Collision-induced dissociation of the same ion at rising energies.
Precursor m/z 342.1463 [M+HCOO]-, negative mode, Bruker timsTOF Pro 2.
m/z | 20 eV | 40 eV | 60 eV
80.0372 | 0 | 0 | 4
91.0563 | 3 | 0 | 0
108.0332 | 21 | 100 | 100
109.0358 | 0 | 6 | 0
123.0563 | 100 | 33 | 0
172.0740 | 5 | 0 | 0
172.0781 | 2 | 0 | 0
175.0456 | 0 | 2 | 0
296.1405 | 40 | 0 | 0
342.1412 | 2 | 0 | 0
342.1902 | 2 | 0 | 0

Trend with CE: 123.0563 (C6H7N2O-) dominant early, 108.0332 (C5H4N2O-) dominant late.
{"fragments": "296.1405 C17H18N3O2-; 123.0563 C6H7N2O-; 108.0332 C5H4N2O-", "formula": "C17H19N3O2", "smiles": "COc1ncccc1NC(=O)NC(c1ccccc1)C1CC1"}
